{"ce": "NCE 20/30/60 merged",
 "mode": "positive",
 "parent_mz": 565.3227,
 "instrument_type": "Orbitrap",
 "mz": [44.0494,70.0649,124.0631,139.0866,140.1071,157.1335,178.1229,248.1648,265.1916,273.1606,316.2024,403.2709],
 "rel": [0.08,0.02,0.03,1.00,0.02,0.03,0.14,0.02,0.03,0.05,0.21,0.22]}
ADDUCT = [M+H]+
CANDIDATE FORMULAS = C28H44N4O8 (-0.9 ppm), C20H50FN8O3PS2 (-2.6 ppm), C25H51ClF2N2O5S (-3.7 ppm); 139 CHNOPSFCl formulas within 5 ppm
FORMULA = C28H44N4O8
FRAGMENTS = 403.2709 C22H35N4O3+, 316.2024 C18H26N3O2+, 178.1229 C11H16NO+, 139.0866 C7H11N2O+, 44.0494 C2H6N+
GROUPS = amide; alcohol; secondary amine; glycoside; benzene ring; pyrazole
NAME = Mizagliflozin
SMILES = Cc1cc(OCCCNCC(C)(C)C(N)=O)ccc1Cc1c(OC2OC(CO)C(O)C(O)C2O)n[nH]c1C(C)C
